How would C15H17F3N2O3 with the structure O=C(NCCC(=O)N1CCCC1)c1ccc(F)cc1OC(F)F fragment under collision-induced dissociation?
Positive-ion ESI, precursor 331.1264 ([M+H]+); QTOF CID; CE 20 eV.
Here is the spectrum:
mz = [72.081,126.092,189.016,218.043,260.053,331.126]
relInt = [38,38,21,17,100,59]
CCS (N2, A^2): 172.3
